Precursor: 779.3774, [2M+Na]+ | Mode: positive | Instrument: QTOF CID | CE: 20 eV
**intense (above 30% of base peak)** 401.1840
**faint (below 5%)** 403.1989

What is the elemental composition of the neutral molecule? C23H26N2O3.
